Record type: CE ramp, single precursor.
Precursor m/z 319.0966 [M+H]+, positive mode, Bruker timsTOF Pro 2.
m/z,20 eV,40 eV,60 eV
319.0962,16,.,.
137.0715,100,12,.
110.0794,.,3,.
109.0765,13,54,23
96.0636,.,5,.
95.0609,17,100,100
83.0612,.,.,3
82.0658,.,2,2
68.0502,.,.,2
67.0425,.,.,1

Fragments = 109.0765 C6H9N2+, 95.0609 C5H7N2+
Formula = C15H15ClN4O2
Smiles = COc1c(Cl)cccc1-c1noc(CCc2ccn(C)n2)n1
